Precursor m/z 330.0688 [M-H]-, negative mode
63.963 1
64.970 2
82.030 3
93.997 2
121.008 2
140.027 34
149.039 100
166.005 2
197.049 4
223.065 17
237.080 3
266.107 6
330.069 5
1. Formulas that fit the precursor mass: C10H21NO7S2 (+0.4 ppm), C10H12F2N7O2P (+0.8 ppm), C13H18ClN3O3S (+1.0 ppm), C10H16ClF2N3O5 (+4.3 ppm), C17H9F4N3 (+8.5 ppm); 76 CHNOPSFCl formulas within 10 ppm
2. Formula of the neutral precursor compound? C13H18ClN3O3S
3. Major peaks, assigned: 266.107 C13H17ClN3O-; 223.065 C11H12ClN2O-; 197.049 C9H10ClN2O-; 149.039 C4H9N2O2S-; 140.027 C7H7ClN-
4. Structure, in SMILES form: Cc1ccc(NC(=O)CN2CCCN(C)S2(=O)=O)cc1Cl
5. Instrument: Bruker timsTOF Pro 2
6. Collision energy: 40 eV
7. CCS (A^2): 176.3
